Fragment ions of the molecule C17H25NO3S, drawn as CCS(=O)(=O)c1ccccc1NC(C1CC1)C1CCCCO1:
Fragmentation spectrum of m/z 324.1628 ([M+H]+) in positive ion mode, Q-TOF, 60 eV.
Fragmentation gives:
**+++ 30-100%** 67.0551 [C5H7+], 77.0399 [C6H5+], 79.0550 [C6H7+], 85.0658 [C5H9O+], 91.0544 [C7H7+], 93.0706 [C7H9+], 95.0861 [C7H11+]
**++ 5-30%** 65.0397 [C5H5+], 81.0716 [C6H9+], 83.0500 [C5H7O+], 97.0654 [C6H9O+], 140.0187 [C6H6NOS+]
